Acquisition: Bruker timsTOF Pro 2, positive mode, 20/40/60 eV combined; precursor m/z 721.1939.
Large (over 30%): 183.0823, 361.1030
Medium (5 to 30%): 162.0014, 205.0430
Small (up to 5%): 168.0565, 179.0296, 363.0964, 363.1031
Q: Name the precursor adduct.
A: [2M+H]+
Q: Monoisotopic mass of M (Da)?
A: 360.0944
Q: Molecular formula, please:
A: C18H17FN2O3S
Q: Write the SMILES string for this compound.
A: COc1cc(F)c(C(C)NC(=O)c2ccc3ncsc3c2)cc1OC
